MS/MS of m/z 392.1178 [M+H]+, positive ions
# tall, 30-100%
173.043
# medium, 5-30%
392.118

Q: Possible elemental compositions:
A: C20H17N5O2S (+0.6 ppm), C10H20F6N3O4P (+2.5 ppm), C13H18FN5O8 (-8.7 ppm); 140 CHNOPSFCl formulas within 10 ppm
Q: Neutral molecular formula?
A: C20H17N5O2S
Q: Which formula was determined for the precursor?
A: C20H18N5O2S+
Q: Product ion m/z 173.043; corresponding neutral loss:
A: C9H9N5O2
Q: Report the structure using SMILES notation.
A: O=C(COc1ccc(-n2cnnn2)cc1)NC(c1ccccc1)c1cccs1
Q: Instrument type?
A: Bruker timsTOF Pro 2
Q: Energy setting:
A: 20 eV
Q: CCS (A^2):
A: 199.7
